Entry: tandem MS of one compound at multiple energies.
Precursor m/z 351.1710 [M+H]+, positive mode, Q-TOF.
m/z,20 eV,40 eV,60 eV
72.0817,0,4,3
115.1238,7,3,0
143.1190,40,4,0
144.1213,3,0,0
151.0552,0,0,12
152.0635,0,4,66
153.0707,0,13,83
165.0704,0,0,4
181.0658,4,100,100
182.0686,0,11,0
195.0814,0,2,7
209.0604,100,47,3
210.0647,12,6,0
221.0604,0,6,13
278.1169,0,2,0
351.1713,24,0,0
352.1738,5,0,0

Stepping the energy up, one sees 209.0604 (C14H9O2+) lose its lead to 181.0658 (C13H9O+).
Which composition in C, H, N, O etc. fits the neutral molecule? C21H22N2O3. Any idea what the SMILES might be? CCN1CCCN(C(=O)Cc2cc3c(ccc4ccccc43)o2)CC1=O. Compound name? 1-ethyl-4-(2-{naphtho[2,1-b]furan-2-yl}acetyl)-1,4-diazepan-2-one.
